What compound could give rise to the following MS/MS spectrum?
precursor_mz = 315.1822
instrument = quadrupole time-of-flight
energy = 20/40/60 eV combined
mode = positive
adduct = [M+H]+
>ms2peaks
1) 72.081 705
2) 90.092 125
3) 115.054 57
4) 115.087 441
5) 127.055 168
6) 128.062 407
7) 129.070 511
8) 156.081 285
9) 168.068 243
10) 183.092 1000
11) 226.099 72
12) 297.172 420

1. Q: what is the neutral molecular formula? C17H22N4O2
2. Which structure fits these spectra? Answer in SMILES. CC(NC(=O)NCC(C)(C)O)c1ccc(-c2cncnc2)cc1
3. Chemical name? 3-(2-hydroxy-2-methylpropyl)-1-{1-[4-(pyrimidin-5-yl)phenyl]ethyl}urea
